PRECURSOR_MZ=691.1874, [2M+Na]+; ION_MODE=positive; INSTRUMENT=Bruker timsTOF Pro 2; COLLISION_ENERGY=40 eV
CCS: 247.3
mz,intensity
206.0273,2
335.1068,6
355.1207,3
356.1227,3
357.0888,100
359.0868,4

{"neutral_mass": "334.0987", "formula": "C16H18N2O4S"}
